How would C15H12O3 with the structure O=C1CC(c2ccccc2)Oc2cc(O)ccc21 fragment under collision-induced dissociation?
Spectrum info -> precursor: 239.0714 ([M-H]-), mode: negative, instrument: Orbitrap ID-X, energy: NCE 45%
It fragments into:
• 197.0601 — 100 (C13H9O2-),
• 91.0184 — 58 (C6H3O-),
• 135.0082 — 51 (C7H3O3-),
• 239.0708 — 37 (C15H11O3-),
• 148.0160 — 11 (C8H4O3-),
• 195.0809 — 6 (C14H11O-),
• 109.0290 — 5 (C6H5O2-),
• 41.0029 — 5 (C2HO-),
• 169.0653 — 5 (C12H9O-),
• 167.0860 — 2 (C13H11-)
